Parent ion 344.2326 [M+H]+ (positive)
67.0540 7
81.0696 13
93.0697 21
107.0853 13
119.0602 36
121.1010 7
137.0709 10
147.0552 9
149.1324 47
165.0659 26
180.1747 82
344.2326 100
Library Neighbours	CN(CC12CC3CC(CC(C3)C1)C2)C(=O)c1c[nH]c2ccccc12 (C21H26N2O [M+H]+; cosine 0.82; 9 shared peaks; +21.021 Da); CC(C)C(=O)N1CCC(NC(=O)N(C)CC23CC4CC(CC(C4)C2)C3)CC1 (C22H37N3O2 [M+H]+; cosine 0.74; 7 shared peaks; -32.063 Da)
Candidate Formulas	C15H30ClN7 (+0.6 ppm), C20H29N3O2 (-1.9 ppm), C15H32F3N3S (-4.6 ppm); 10 CHNOPSFCl formulas within 5 ppm
Formula	C20H29N3O2
Smiles	CN(CC12CC3CC(CC(C3)C1)C2)C(=O)c1cn[nH]c1C1CCOC1
Instrument	Orbitrap ID-X
Collision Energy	merged NCE 20/45/60
